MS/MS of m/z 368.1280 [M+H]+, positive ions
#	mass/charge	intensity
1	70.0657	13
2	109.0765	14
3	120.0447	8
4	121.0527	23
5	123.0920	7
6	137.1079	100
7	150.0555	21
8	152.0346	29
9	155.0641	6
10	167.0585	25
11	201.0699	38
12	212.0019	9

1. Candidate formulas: C15H27FNO2PS2 (+0.6 ppm), C16H21N3O5S (+1.4 ppm), C18H18N5O2P (+2.5 ppm), C11H25ClF2N3O4P (-8.7 ppm), C19H23F2NS2 (-8.9 ppm); 101 CHNOPSFCl formulas within 10 ppm
2. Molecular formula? C16H21N3O5S
3. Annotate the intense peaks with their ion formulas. 212.0019 C8H6NO4S+; 152.0346 C7H6NO3+; 150.0555 C8H8NO2+; 137.1079 C8H13N2+; 123.0920 C7H11N2+; 121.0527 C7H7NO+; 120.0447 C7H6NO+; 109.0765 C6H9N2+
4. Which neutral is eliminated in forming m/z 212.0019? C8H16N2O
5. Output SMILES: CCc1nn(C)c(CC)c1S(=O)(=O)Nc1cc(C(=O)O)ccc1OC
6. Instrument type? Bruker timsTOF Pro 2
7. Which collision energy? 40 eV
8. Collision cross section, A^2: 180.6
